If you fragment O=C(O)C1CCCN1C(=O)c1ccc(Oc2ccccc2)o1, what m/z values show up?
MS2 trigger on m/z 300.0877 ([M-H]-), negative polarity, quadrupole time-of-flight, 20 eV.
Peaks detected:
300.088[703] (C16H14NO5-),206.046[37] (C10H8NO4-),180.067[161] (C9H10NO3-),162.056[1000] (C9H8NO2-),93.035[34] (C6H5O-),92.998[90] (C5HO2-)
Collision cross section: 168.5
